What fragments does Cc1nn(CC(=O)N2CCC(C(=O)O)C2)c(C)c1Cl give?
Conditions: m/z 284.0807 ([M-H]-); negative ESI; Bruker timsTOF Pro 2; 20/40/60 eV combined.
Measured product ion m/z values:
(114.0557 76)  (129.0215 8)  (143.0378 50)  (186.0441 2)  (240.0906 88)  (254.0700 3)  (284.0806 100)
